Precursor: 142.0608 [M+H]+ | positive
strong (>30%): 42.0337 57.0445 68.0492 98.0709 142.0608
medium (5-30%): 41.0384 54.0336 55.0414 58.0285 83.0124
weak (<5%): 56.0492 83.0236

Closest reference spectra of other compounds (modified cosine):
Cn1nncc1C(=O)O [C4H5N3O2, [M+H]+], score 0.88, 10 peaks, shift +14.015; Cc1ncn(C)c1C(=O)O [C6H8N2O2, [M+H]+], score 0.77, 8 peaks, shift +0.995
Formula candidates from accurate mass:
C5H7N3O2 (-2.1 ppm)
Neutral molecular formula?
C5H7N3O2
Please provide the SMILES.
Cc1nnn(C)c1C(=O)O
Instrument:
Orbitrap ID-X
Collision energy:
NCE 45%
